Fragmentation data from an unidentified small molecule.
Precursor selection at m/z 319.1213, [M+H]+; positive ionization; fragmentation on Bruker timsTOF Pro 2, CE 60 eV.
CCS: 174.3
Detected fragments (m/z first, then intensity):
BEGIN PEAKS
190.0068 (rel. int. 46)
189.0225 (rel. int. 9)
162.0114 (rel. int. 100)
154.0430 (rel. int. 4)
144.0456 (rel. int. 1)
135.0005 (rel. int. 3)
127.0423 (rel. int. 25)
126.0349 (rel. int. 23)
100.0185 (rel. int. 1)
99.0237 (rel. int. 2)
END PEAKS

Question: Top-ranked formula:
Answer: C17H19ClN2O2
Question: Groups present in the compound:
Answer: amide, alcohol, benzene ring, pyridine, aryl chloride
Question: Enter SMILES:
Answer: O=C(NCC1(CO)CCCC1)c1ccc(Cl)c2cccnc12
